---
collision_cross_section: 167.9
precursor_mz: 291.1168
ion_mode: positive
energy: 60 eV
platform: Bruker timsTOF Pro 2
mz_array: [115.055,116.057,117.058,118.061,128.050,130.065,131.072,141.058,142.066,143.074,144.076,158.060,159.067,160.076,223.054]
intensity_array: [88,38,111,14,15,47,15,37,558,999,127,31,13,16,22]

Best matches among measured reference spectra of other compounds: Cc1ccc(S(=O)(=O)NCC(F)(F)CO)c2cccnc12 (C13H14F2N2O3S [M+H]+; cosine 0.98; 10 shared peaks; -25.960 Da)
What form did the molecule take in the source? [M+H]+
Candidate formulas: C12H19FN2O3S (-1.8 ppm), C15H18N2O2S (+2.2 ppm), C13H20FO4P (+4.1 ppm), C8H15FN8OS (+7.5 ppm), C8H18F3N4O2P (-8.4 ppm); 37 CHNOPSFCl formulas within 10 ppm
Which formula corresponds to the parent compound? C15H18N2O2S
Precursor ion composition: C15H19N2O2S+
Annotate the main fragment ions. 143.074 C10H9N+, 142.066 C10H8N+, 141.058 C10H7N+, 130.065 C9H8N+
Connectivity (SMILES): S(=O)(=O)(NC(C)C1CC1)c1ccc(C)c2ncccc12
